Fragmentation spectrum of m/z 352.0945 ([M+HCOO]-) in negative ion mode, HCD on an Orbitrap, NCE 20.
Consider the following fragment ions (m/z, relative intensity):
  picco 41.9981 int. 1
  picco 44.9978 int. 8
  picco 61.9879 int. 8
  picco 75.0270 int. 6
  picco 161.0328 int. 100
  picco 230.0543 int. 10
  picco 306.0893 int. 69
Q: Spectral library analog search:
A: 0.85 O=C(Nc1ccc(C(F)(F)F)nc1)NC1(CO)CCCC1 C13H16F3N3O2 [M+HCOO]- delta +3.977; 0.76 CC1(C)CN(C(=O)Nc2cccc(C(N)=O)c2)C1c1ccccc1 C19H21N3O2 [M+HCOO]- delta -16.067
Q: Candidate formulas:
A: C12H16F3N3OS (-1.0 ppm), C17H13N3O3 (+2.0 ppm), C16H18ClNO3 (-4.0 ppm), C9H17F4N3O2S (-4.8 ppm); 23 CHNOPSFCl formulas within 5 ppm
Q: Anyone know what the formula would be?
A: C12H16F3N3OS
Q: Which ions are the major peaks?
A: 306.0893 C12H15F3N3OS-, 230.0543 C9H7F3N3O-, 161.0328 C6H4F3N2-
Q: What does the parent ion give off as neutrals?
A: CH2O2 (formic acid from the adduct) to 306.0893
Q: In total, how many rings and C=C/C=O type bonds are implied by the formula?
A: 5
Q: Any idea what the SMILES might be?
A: CC(C)SCCNC(=O)Nc1cc(C(F)(F)F)ccn1
Q: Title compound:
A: 3-[2-(propan-2-ylsulfanyl)ethyl]-1-[4-(trifluoromethyl)pyridin-2-yl]urea
